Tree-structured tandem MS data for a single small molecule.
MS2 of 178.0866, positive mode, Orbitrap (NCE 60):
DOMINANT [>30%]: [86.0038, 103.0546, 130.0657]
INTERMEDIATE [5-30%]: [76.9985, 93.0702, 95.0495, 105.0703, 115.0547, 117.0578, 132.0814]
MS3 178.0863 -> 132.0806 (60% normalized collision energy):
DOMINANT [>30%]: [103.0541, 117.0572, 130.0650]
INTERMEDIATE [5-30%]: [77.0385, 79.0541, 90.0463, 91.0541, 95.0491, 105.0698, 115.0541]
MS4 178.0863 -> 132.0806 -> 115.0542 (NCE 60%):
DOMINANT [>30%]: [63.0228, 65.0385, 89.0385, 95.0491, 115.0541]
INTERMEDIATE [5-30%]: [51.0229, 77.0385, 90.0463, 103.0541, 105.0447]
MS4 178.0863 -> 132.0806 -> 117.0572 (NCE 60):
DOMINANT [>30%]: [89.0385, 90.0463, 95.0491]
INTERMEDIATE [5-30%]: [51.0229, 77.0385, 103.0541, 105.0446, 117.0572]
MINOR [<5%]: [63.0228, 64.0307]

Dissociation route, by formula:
C10H12NO2+ -(CH2O2)-> C9H10N+ -(H3N)-> C9H7+
C10H12NO2+ -(CH2O2)-> C9H10N+ -(CH3)-> C8H7N+
{"adduct": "[M+H]+", "formula": "C10H11NO2", "smiles": "O=C(O)C1CNCc2ccccc21"}
